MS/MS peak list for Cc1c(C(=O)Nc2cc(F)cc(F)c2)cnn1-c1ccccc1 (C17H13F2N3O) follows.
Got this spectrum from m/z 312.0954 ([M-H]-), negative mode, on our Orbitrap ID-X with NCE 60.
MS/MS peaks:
92.050:100[C6H6N-] 128.031:95[C6H4F2N-] 64.019:52[C4H2N-] 157.076:48[C10H9N2-] 116.050:9 108.025:4[C6H3FN-] 65.998:3 88.019:3[C6H2N-]
